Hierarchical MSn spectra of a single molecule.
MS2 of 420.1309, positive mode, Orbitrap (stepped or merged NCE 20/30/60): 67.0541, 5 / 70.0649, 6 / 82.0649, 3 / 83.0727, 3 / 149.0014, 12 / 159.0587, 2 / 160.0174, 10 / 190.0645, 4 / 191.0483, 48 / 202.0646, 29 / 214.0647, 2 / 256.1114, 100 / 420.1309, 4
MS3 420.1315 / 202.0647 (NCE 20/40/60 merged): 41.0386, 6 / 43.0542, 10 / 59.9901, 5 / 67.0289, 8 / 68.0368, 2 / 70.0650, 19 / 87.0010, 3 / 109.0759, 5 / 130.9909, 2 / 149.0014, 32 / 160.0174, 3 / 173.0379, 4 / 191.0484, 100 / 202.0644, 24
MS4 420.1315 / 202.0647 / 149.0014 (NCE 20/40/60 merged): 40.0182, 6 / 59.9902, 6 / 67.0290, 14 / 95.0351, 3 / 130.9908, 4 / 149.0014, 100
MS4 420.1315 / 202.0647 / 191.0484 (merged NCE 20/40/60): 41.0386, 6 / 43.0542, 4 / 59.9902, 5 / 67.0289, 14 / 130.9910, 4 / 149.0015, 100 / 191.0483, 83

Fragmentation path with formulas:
C16H21F3N5O3S+, minus C9H9F3N2O gives C7H12N3O2S+
1. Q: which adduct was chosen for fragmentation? [M+H]+
2. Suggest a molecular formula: C16H20F3N5O3S
3. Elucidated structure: CC(C)n1cnc(S(=O)(=O)N2CCC(Oc3nccc(C(F)(F)F)n3)CC2)c1
